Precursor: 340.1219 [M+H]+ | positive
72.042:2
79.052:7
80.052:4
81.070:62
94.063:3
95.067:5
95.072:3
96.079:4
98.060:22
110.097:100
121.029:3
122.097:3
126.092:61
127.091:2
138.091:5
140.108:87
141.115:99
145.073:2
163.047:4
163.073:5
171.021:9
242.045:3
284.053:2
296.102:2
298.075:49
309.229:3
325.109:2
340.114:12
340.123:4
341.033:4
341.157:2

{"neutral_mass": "339.1140", "formula": "C16H21NO5S", "precursor_ion": "C16H22NO5S+", "fragments": "298.075 C13H16NO5S+; 141.115 C8H15NO+; 140.108 C8H14NO+; 126.092 C7H12NO+; 110.097 C7H12N+; 98.060 C5H8NO+; 81.070 C6H9+; 79.052 C6H7+", "rdbe": "7", "groups": "carboxylic acid; sulfonamide; benzene ring; morpholine", "smiles": "Cc1ccc(S(=O)(=O)N2CCOC(C)(C3CC3)C2)cc1C(=O)O", "instrument": "Bruker timsTOF Pro 2", "collision_energy": "20 eV", "ccs": "175.0"}
